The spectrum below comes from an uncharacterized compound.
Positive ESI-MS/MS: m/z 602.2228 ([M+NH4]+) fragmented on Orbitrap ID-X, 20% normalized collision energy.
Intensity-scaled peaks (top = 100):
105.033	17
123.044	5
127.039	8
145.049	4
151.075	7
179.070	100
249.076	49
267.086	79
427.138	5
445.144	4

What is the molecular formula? C30H32O12
What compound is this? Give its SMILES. CC12CC3(O)OC(O1)C1(COC(=O)c4ccccc4)C3CC21OC1OC(COC(=O)c2ccccc2)C(O)C(O)C1O
Assigned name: Benzoylpaeoniflorin
Source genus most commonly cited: Paeonia
